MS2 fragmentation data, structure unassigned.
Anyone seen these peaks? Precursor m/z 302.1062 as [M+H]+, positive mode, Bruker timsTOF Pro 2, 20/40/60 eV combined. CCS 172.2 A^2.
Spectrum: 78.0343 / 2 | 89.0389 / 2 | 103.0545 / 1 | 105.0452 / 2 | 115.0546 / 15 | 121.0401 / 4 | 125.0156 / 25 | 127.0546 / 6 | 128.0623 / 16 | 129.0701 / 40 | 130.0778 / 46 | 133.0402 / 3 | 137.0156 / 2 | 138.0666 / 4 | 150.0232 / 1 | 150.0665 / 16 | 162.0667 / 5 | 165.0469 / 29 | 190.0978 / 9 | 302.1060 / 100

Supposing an [M+H]+ ion, M works out to 302.1062 - 1.0073 = 301.0989 Da.
Of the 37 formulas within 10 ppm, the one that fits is C16H16ClN3O (+2.4 ppm, RDBE 10).
Proposed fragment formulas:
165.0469 C10H10Cl+, loss of C6H7N3O
130.0778 C10H10+, loss of C6H7ClN3O
129.0701 C10H9+, loss of C6H8ClN3O
128.0623 C10H8+, loss of C6H9ClN3O
125.0156 C7H6Cl+, loss of C9H11N3O; chlorobenzyl
Assigned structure NC(=O)c1ccnc(N2CCCC2c2ccc(Cl)cc2)c1; molecular formula C16H16ClN3O.
Stereochemical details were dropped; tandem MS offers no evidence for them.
